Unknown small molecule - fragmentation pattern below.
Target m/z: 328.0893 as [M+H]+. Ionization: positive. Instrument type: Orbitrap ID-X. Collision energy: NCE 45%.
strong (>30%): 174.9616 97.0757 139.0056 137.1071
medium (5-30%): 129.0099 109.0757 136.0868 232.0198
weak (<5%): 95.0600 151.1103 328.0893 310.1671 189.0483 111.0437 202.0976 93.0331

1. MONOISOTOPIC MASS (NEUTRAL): 327.0808
2. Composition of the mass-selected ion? C14H19ClN3O2S+
3. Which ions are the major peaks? 174.9616 C6H4ClO2S+; 137.1071 C8H13N2+; 136.0868 C7H10N3+; 109.0757 C6H9N2+; 97.0757 C5H9N2+
4. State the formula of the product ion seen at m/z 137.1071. C8H13N2+
5. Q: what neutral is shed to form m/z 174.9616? C8H15N3
6. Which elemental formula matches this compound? C14H18ClN3O2S
7. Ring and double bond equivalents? 7
8. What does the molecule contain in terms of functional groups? sulfonamide; benzene ring; pyrazole; aryl chloride
9. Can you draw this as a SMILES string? Cc1cc(C)n(CC(C)NS(=O)(=O)c2ccc(Cl)cc2)n1
10. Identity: 4-chloro-N-[2-(3,5-dimethyl-1H-pyrazol-1-yl)-1-methylethyl]benzenesulfonamide
